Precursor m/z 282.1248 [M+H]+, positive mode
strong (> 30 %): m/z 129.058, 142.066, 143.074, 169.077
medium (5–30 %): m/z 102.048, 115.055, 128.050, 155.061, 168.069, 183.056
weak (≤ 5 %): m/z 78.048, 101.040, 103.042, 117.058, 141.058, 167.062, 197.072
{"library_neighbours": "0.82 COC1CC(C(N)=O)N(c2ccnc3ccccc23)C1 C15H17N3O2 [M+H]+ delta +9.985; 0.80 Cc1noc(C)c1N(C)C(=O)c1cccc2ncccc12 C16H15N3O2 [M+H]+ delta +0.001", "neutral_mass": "281.1164", "candidate_formulas": "C14H20NO3P (-2.0 ppm), C16H15N3O2 (+3.9 ppm), C11H21FNO4P (-6.0 ppm), C13H19ClF3N (+6.1 ppm), C11H15F4N3O (+8.5 ppm); 22 CHNOPSFCl formulas within 10 ppm", "formula": "C16H15N3O2", "smiles": "Cc1noc(C)c1N(C)C(=O)c1ccc2ncccc2c1", "instrument": "Bruker timsTOF Pro 2", "collision_energy": "60 eV", "ccs": "167.4"}
